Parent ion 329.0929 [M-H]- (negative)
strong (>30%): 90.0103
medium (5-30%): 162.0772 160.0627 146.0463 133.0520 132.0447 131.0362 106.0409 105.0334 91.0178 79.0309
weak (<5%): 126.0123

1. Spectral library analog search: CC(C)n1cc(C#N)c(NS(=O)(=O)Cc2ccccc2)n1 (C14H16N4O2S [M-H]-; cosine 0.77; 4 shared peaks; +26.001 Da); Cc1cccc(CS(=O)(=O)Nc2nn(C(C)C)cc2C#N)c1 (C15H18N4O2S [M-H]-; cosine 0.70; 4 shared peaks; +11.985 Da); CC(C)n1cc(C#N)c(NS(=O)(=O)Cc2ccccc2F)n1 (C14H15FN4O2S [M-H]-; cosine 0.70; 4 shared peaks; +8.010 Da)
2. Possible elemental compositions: C12H15F5N2O3 (-0.3 ppm), C15H15ClN6O (+1.8 ppm), C17H21ClF2S (-5.7 ppm); 78 CHNOPSFCl formulas within 10 ppm
3. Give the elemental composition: C15H15ClN6O
4. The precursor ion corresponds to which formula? C15H14ClN6O-
5. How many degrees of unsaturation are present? 11
6. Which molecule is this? N-(4-chlorophenyl)-2-[methyl({1-methyl-1H-pyrazolo[3,4-d]pyrimidin-4-yl})amino]acetamide
7. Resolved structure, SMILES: CN(CC(=O)Nc1ccc(Cl)cc1)c1ncnc2c1cnn2C
8. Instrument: Bruker timsTOF Pro 2
9. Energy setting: 60 eV
10. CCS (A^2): 179.2
